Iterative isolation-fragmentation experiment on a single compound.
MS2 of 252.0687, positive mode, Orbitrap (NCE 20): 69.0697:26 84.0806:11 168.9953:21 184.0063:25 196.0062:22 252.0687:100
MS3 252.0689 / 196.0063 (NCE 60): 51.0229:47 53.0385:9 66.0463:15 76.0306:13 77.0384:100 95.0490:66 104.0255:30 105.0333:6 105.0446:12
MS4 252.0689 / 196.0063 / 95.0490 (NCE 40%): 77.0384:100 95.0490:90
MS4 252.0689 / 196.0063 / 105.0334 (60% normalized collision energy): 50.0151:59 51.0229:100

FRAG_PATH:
C12H14NO3S+, minus C4H8 gives C8H6NO3S+, minus CHNO2S gives C7H5O+
Which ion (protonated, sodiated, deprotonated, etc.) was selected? [M+H-H2O]+
Provide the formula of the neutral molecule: C12H15NO4S
Which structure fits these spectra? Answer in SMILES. O=C(O)c1ccccc1S(=O)(=O)N1CCCCC1
